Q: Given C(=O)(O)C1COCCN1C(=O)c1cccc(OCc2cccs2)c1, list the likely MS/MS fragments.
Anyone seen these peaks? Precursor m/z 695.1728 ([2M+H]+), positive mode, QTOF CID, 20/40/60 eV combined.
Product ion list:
strong (>30%): 217.0326 [C12H9O2S+]
medium (5-30%): 97.0117 [C5H5S+] 189.0379 [C11H9OS+]
weak (<5%): 86.0601 [C4H8NO+] 121.0293 [C7H5O2+] 161.0417 [C10H9S+] 184.0522 199.0220 [C12H7OS+] 244.0411 [C13H10NO2S+]
CCS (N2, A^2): 249.9
